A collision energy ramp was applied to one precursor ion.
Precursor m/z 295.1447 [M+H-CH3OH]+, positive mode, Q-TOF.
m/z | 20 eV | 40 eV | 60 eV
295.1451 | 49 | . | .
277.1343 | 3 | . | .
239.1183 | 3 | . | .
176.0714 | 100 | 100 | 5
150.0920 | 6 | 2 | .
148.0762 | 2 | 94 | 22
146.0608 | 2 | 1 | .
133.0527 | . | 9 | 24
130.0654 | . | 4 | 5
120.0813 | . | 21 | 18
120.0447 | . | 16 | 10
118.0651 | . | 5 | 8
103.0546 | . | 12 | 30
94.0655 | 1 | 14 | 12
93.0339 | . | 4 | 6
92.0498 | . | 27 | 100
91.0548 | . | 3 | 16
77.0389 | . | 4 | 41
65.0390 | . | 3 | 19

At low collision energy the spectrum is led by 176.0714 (C10H10NO2+); at high energy, 92.0498 (C6H6N+) takes over.
Fragments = 176.0714 C10H10NO2+, 148.0762 C9H10NO+, 133.0527 C8H7NO+, 120.0813 C8H10N+, 120.0447 C7H6NO+, 103.0546 C8H7+, 94.0655 C6H8N+, 92.0498 C6H6N+
Formula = C19H22N2O3
Smiles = c1(NC(=O)CC)cccc(C(=O)Nc2cccc(C(C)OC)c2)c1
